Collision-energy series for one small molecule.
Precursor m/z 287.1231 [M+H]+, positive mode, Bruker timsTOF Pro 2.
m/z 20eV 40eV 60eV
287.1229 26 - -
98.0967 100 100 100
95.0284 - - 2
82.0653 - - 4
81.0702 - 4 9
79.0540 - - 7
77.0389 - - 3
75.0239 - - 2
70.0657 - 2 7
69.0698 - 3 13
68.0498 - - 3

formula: C13H19FN2O2S
smiles: CN(C1CCCNCC1)S(=O)(=O)c1cccc(F)c1
